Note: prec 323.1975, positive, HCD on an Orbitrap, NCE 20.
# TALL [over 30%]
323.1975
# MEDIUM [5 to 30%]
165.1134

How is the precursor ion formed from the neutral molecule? [M+H]+
So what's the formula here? C18H22N6
Fragment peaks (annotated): 165.1134 C8H13N4+
Note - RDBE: 11
Does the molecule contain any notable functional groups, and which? tertiary amine, nitrile, benzene ring, piperazine
Which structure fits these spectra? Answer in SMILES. CN(C)c1ccc(N2CCN(Cc3ccc(C#N)cc3)CC2)nn1
